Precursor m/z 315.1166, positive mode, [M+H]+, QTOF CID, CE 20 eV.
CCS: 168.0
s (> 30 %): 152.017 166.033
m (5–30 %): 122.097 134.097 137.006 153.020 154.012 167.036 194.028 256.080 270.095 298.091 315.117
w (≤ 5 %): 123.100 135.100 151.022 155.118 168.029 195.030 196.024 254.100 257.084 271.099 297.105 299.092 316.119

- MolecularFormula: C17H18N2O2S
- Putative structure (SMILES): Cc1cccc(N(C)C(=O)c2ccccc2SCC(N)=O)c1
